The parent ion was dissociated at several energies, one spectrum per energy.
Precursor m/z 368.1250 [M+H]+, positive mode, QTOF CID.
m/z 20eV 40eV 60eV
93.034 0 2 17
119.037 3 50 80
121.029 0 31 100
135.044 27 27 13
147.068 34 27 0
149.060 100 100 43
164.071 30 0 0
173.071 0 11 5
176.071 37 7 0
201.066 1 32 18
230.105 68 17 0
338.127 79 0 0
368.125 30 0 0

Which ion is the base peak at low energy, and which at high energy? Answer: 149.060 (C9H9O2+) and 121.029 (C7H5O2+), respectively.
- Major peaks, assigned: 173.071 C10H9N2O+, 164.071 C9H10NO2+, 149.060 C9H9O2+, 147.068 C9H9NO+, 135.044 C8H7O2+, 121.029 C7H5O2+, 119.037 C7H5NO+, 93.034 C6H5O+
- Which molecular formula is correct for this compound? C19H17N3O5
- Top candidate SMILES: C(C)Oc1ccc(-c2nonc2NC(=O)C2COc3ccccc3O2)cc1
